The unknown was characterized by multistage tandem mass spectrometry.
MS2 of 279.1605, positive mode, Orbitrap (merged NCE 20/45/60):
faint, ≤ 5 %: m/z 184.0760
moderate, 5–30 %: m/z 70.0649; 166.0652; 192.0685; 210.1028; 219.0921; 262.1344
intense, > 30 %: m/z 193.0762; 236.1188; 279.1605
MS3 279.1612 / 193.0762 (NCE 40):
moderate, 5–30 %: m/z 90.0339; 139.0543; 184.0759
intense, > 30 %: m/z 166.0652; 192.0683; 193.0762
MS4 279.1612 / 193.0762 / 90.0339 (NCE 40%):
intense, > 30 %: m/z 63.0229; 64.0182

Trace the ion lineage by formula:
C17H19N4+, minus C4H10N2 gives C13H9N2+, minus C7H5N gives C6H4N+
{"adduct": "[M+H]+", "formula": "C17H18N4", "smiles": "c1ccc2c(c1)N=C(N1CCNCC1)c1ccccc1N2", "name": "DREADD agonist 21"}
